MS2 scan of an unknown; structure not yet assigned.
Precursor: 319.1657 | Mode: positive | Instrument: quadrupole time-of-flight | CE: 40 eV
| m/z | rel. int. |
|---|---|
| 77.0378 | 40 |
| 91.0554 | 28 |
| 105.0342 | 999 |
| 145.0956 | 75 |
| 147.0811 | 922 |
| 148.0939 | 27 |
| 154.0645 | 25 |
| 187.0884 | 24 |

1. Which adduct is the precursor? [M+H]+
2. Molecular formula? C17H22N2O4
3. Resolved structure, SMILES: COCC(=O)NC1CN(C(=O)C2(c3ccccc3)CCCO2)C1
